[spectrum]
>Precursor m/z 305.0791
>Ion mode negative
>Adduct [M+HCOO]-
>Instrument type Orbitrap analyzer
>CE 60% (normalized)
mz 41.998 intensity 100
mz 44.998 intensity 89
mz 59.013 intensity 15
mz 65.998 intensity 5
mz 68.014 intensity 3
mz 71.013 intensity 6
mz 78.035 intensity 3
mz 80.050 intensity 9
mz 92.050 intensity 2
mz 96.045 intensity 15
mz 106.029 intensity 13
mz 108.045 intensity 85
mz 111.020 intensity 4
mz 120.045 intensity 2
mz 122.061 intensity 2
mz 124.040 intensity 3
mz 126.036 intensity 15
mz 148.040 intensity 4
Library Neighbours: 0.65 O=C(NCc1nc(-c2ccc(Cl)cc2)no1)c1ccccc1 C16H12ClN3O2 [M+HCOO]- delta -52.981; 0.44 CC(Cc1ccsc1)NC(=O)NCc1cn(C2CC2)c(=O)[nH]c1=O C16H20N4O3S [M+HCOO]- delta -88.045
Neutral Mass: 260.0808
Formula: C10H13FN2O5
Precursor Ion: C11H14FN2O7-
Diagnostic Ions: 41.998 = cyanate
Groups: alcohol; pyrimidine
Smiles: CC1(F)C(O)C(CO)OC1n1ccc(=O)[nH]c1=O
